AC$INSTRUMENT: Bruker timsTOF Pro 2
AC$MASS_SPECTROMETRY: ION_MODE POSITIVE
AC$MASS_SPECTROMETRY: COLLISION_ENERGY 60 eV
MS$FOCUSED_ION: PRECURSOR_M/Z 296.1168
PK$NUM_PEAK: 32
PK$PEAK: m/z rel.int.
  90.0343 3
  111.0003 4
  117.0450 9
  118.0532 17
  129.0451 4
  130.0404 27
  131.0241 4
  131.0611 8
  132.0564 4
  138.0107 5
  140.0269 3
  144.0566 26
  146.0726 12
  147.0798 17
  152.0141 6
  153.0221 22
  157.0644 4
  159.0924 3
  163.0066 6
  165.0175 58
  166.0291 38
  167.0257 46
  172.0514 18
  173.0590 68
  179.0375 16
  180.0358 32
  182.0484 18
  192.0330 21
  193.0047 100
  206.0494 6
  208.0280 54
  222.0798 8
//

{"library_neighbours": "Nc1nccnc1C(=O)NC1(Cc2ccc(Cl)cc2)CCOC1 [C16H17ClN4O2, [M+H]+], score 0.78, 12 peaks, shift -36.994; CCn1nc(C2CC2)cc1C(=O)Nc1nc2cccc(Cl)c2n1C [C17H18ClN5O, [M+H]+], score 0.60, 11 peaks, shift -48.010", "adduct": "[M+H]+", "neutral_mass": "295.1088", "formula": "C14H18ClN3O2", "fragments": "208.0280 C9H7ClN3O+, 192.0330 C9H7ClN3+, 182.0484 C8H9ClN3+, 172.0514 C9H6N3O+, 153.0221 C7H6ClN2+, 131.0611 C8H7N2+, 130.0404 C7H4N3+, 117.0450 C7H5N2+", "groups": "amide; benzene ring; imidazole; aryl chloride", "smiles": "CCOC(CC)C(=O)Nc1nc2cc(Cl)ccc2n1C"}
